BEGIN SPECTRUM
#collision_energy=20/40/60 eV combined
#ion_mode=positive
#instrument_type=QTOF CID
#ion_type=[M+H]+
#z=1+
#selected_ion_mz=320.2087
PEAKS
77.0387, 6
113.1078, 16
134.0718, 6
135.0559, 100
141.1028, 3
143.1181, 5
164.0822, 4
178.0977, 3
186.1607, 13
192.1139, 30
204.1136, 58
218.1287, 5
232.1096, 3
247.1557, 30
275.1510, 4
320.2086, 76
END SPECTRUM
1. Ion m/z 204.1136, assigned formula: C11H14N3O+
2. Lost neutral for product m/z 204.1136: C5H12N2O
3. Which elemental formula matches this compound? C16H25N5O2
4. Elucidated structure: N1(CC(=O)NCC)CCCN(C(=O)c2n[nH]c3c2CCC3)CC1
5. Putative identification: 2-(4-{1H,4H,5H,6H-cyclopenta[c]pyrazole-3-carbonyl}-1,4-diazepan-1-yl)-N-ethylacetamide
